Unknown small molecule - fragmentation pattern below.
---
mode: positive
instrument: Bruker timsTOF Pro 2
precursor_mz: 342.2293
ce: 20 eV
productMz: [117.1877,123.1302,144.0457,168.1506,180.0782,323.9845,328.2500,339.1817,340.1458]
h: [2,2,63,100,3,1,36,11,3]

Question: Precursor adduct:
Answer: [M+NH4]+
Question: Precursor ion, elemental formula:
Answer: C19H28N5O+
Question: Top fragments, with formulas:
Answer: 168.1506 C9H18N3+
Question: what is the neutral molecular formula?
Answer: C19H24N4O
Question: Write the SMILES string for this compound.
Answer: CC(C)CCc1cc(NC(=O)Cc2c[nH]c3ccccc23)n(C)n1
Question: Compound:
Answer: 2-(1H-indol-3-yl)-N-[1-methyl-3-(3-methylbutyl)-1H-pyrazol-5-yl]acetamide
